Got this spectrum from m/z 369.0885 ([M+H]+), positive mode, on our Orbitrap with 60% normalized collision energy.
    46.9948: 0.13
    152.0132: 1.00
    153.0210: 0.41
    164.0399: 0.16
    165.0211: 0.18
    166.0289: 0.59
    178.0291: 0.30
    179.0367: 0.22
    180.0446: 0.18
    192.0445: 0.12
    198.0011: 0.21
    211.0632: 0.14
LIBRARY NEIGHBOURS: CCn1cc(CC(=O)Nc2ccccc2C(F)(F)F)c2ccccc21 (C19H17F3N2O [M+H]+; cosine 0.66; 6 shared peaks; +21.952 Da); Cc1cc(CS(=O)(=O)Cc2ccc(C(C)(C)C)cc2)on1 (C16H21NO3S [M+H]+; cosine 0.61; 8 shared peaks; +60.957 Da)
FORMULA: C14H17ClN6O2S
FRAGMENTS: 211.0632 C10H12ClN2O+, 179.0367 C9H8ClN2+, 165.0211 C8H6ClN2+, 153.0210 C7H6ClN2+, 46.9948 CH3S+
RDBE: 9
SMILES: Cn1nnnc1SCC(=O)Nc1cc(Cl)ccc1N1CCOCC1
